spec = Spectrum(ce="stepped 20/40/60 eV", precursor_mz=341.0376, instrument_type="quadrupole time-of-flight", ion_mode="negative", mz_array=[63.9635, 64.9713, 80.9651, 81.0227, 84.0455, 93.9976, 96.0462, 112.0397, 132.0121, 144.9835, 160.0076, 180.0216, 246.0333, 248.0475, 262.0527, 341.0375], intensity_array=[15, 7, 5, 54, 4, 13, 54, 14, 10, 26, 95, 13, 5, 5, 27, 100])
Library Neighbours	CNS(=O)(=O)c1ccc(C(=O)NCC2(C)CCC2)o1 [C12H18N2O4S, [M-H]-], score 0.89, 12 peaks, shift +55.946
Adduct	[M-H]-
Neutral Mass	342.0441
Candidate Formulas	C12H14N4O4S2 (-2.3 ppm), C14H15ClN2O4S (+2.3 ppm), C8H16F2O10S (+4.8 ppm); 133 CHNOPSFCl formulas within 10 ppm
Formula	C14H15ClN2O4S
Groups	amide, sulfonamide, benzene ring, furan, aryl chloride
Smiles	CNS(=O)(=O)c1ccc(C(=O)NC(C)c2ccc(Cl)cc2)o1
Name	N-[1-(4-chlorophenyl)ethyl]-5-(methylsulfamoyl)furan-2-carboxamide
